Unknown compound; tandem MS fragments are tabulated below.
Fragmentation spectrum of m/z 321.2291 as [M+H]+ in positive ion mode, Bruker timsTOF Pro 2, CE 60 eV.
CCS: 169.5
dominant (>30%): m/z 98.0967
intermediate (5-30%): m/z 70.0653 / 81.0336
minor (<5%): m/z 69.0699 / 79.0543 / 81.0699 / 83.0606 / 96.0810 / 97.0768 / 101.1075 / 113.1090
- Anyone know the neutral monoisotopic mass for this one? 320.2212
- Formula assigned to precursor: C17H29N4O2+
- Can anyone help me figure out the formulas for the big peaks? 98.0967 C6H12N+; 81.0336 C5H5O+; 70.0653 C4H8N+; 69.0699 C5H9+
- What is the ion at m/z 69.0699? C5H9+
- Which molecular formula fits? C17H28N4O2
- Note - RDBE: 6
- Proposed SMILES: CN1CCN(CC2CCN(C(=O)NCc3ccoc3)CC2)CC1
